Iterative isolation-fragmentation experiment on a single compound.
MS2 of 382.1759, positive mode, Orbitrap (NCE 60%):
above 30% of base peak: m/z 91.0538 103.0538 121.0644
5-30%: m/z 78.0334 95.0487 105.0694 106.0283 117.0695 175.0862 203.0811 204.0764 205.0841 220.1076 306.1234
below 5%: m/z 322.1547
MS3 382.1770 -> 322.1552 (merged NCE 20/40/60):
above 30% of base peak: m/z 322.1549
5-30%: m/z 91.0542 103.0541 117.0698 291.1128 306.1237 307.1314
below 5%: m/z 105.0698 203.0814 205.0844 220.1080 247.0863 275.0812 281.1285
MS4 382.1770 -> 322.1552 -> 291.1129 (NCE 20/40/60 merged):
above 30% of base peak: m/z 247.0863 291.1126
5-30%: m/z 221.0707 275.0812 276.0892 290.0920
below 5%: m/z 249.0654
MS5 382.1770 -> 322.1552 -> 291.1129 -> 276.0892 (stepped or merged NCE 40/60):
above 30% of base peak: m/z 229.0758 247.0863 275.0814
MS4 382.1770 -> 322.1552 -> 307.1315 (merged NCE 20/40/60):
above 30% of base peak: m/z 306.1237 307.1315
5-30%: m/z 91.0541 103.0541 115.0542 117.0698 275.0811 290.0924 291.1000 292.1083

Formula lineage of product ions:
C21H24N3O4+ -(C2H4O2)-> C19H20N3O2+ -(CH5N)-> C18H15N2O2+ -(CH3)-> C17H12N2O2+
C21H24N3O4+ -(C2H4O2)-> C19H20N3O2+ -(CH3)-> C18H17N3O2+
Precursor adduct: [M+H]+
What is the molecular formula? C21H23N3O4
Structure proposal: COC(=O)C(Cc1ccccc1)NC(=O)c1cc(C(C)C)nc2onc(C)c12
Name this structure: EiM08-20111
